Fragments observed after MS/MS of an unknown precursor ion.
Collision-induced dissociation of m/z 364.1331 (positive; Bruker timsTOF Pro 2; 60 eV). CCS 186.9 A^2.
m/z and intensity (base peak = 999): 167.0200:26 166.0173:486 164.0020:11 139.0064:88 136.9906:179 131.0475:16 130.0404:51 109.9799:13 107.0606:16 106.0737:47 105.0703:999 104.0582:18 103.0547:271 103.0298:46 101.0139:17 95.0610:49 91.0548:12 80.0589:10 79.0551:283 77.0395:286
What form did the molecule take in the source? [M+H]+. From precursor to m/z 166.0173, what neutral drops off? C13H14N2. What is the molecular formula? C20H18ClN5. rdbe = 14. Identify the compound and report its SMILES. N#Cc1ccnc(N2CCc3c(ncn3CCc3ccccc3)C2)c1Cl. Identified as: 3-chloro-2-[1-(2-phenylethyl)-1H,4H,5H,6H,7H-imidazo[4,5-c]pyridin-5-yl]pyridine-4-carbonitrile.
